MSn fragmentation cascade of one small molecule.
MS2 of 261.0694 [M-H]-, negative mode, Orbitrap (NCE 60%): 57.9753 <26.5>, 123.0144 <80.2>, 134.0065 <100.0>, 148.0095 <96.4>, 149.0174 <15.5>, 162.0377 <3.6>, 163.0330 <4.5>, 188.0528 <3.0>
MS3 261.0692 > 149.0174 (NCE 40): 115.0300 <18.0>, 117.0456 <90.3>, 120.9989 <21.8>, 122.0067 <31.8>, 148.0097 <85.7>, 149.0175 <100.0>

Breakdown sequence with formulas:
C13H13N2O2S- -(C6H8O2)-> C7H5N2S-
{"formula": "C13H14N2O2S", "smiles": "O=C(O)C1CCN(c2nc3ccccc3s2)CC1"}
